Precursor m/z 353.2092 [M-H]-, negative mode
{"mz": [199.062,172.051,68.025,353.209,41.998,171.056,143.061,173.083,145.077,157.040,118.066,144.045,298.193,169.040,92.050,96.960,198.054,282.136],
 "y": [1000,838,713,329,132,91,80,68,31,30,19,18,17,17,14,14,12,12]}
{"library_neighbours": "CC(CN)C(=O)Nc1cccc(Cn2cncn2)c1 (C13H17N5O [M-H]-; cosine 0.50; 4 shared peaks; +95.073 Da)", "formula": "C19H26N6O", "fragments": "199.062 C10H7N4O-, 173.083 C9H9N4-, 145.077 C9H9N2-, 143.061 C9H7N2-, 68.025 C2H2N3-, 41.998 CNO-", "rdbe": "10", "smiles": "O=C(Nc1cccc(Cn2cncn2)c1)N1CCCC(N2CCCC2)C1", "instrument": "Orbitrap ID-X", "collision_energy": "45% (normalized)"}
